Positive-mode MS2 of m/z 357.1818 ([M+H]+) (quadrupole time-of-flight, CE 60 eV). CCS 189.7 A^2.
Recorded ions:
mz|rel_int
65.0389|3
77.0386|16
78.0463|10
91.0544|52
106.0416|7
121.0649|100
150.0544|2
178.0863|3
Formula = C20H24N2O4
Smiles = COc1cccc(CN(C)CC(=O)Nc2ccc3c(c2)OCCCO3)c1
